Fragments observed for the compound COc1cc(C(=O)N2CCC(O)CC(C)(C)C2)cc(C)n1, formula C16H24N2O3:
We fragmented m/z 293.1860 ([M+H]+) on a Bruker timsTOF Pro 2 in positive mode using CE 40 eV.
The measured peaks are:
{90.0347, 2%} {92.0507, 5%} {109.0532, 5%} {109.1022, 3%} {122.0608, 4%} {123.0691, 8%} {124.0766, 40%} {126.1284, 3%}
{136.0400, 2%} {137.0478, 3%} {142.1234, 3%} {147.0561, 3%} {150.0556, 10%} {152.0725, 9%} {161.0719, 4%} {167.0823, 2%}
{179.0822, 4%} {243.1499, 6%} {275.1764, 4%} {293.1864, 100%}
Collision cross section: 172.7
